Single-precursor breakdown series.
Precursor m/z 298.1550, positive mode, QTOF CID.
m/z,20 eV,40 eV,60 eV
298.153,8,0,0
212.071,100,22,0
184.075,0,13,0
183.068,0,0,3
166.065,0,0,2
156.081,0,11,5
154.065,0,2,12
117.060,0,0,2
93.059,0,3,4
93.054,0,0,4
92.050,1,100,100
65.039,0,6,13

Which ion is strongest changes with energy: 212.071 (C13H10NO2+) at the low end, 92.050 (C6H6N+) at the high end.
Precursor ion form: [M+H]+
Assigned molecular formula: C17H19N3O2
Tentative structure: NC1CCN(C(=O)c2ccc(OCc3ccccn3)cc2)C1
